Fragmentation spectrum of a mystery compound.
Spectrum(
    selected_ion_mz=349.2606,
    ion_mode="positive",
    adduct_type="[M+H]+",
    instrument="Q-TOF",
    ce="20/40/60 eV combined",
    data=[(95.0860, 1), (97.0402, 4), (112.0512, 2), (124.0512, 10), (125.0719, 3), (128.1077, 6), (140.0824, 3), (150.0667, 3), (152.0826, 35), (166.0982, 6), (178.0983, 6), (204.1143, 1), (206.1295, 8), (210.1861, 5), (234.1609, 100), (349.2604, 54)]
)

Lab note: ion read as [M+H]+, so M = 349.2606 - 1.0073 = 348.2533 Da.
13 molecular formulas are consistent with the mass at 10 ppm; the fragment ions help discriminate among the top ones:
C12H32N10S +0.3 ppm, 96%
C16H33FN4O3 -1.0 ppm, 97%
C19H32N4O2 +2.3 ppm, 100%
C17H37N2O3P -2.5 ppm, 98%
C17H31F3N4 +9.3 ppm, 93%
Fragment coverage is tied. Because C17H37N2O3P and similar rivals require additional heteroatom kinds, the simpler C19H32N4O2 is chosen (+2.3 ppm; RDBE 6).
Key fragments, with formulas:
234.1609 C13H20N3O+, loss of C6H13NO
206.1295 C11H16N3O+, loss of C8H17NO
178.0983 C9H12N3O+, loss of C10H21NO
166.0982 C8H12N3O+, loss of C11H21NO
152.0826 C7H10N3O+, loss of C12H23NO
128.1077 C7H14NO+, loss of C12H19N3O
124.0512 C5H6N3O+, loss of C14H27NO
Fragment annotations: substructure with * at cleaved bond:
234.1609 *CCC1CCN(c2nccn(CC)c2=O)CC1
206.1295 *C1CCN(c2nccn(CC)c2=O)CC1
128.1077 *CN1CC(C)OC(C)C1
The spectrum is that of 3-{4-[2-(2,6-dimethylmorpholin-4-yl)ethyl]piperidin-1-yl}-1-ethyl-1,2-dihydropyrazin-2-one, C19H32N4O2, SMILES C1(C)CN(CCC2CCN(c3nccn(CC)c3=O)CC2)CC(C)O1.
